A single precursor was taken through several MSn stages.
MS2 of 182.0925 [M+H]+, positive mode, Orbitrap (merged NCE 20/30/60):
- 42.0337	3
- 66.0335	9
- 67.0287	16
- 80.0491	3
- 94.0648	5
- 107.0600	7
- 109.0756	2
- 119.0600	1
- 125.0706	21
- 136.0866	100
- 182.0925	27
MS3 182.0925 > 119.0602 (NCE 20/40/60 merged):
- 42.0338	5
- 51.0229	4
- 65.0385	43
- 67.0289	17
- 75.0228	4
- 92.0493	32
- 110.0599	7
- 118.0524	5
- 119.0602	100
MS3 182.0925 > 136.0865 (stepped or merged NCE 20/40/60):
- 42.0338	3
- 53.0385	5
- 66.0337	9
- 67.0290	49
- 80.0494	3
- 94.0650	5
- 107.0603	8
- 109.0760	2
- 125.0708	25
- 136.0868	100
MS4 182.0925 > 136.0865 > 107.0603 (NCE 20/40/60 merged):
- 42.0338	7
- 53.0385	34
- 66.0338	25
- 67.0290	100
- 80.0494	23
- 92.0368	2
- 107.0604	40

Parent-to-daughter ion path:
C8H12N3O2+ -(CH5NO2)-> C7H7N2+
C8H12N3O2+ -(CH2O2)-> C7H10N3+ -(CH3N)-> C6H7N2+
formula	C8H11N3O2
smiles	Cc1cc(C)nc(NCC(=O)O)n1
